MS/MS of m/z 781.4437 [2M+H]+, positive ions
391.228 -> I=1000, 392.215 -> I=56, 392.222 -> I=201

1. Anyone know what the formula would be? C22H26N6O
2. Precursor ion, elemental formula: C44H53N12O2+
3. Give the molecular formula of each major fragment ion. 391.228 C22H27N6O+
4. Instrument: Bruker timsTOF Pro 2
5. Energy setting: 20 eV
6. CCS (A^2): 277.3
